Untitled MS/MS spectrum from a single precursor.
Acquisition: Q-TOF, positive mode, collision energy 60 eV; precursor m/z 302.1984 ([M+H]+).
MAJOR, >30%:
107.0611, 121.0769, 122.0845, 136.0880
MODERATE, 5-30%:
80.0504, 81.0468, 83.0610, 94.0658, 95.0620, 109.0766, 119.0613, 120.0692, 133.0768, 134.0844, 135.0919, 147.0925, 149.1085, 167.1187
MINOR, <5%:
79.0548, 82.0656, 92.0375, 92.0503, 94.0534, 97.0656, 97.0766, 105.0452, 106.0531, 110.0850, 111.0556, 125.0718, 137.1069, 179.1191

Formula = C16H23N5O
Groups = aniline nitrogen; imidazole; pyrimidine
Smiles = Cc1cnc(NCC2CCCOC2c2nccn2C)nc1C
Name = 4,5-dimethyl-N-{[(2R,3S)-2-(1-methyl-1H-imidazol-2-yl)oxan-3-yl]methyl}pyrimidin-2-amine
